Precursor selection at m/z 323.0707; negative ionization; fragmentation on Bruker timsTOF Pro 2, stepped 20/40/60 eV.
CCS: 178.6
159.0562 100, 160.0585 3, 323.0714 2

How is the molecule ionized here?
[M-H]-
What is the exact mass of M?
324.0778
Candidate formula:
C17H13ClN4O
SMILES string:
Cc1ccccc1-c1nnc(CNc2ccc(Cl)c(C#N)c2)o1
